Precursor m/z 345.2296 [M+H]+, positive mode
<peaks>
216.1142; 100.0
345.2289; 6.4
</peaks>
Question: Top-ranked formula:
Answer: C19H28N4O2
Question: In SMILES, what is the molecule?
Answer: CCn1c(CCNC(=O)N2CCOC(C)(CC)C2)nc2ccccc21
Question: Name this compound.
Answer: 2-ethyl-N-[2-(1-ethyl-1H-1,3-benzodiazol-2-yl)ethyl]-2-methylmorpholine-4-carboxamide
Question: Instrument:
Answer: Bruker timsTOF Pro 2
Question: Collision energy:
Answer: 20 eV
